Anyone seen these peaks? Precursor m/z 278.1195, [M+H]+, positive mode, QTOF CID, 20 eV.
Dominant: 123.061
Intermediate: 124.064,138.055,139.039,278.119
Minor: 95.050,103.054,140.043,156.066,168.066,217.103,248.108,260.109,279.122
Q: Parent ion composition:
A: C15H17FNO3+
Q: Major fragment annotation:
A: 139.039 C7H7O3+, 138.055 C7H8NO2+, 123.061 C8H8F+
Q: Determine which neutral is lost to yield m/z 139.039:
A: C8H10FN
Q: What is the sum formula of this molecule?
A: C15H16FNO3
Q: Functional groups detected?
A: amide, alcohol, benzene ring, furan, aryl fluoride
Q: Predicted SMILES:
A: Cc1ccc(CNC(=O)c2oc(CO)cc2C)cc1F
Q: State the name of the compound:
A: N-[(3-fluoro-4-methylphenyl)methyl]-5-(hydroxymethyl)-3-methylfuran-2-carboxamide
